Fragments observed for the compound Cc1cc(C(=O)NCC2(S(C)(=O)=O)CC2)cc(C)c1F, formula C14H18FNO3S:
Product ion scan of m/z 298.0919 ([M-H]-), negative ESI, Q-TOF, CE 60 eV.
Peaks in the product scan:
63.964:86.3 (O2S-); 78.987:100.0 (CH3O2S-); 119.016:2.7 (C4H7O2S-)
Collision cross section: 171.8
